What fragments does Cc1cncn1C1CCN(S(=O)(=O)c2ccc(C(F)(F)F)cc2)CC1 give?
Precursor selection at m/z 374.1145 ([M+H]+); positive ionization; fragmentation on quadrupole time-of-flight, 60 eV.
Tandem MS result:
83.061 7 C4H7N2+
95.030 2
145.026 100 C7H4F3+
173.033 13
CCS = 187.4
